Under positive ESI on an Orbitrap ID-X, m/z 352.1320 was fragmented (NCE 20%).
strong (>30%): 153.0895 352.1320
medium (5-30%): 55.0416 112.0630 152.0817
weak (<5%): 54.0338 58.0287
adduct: [M+H]+
formula: C16H21N3O4S
smiles: CCOc1ccc(S(=O)(=O)N2CCOc3c2c(C)nn3C)cc1C
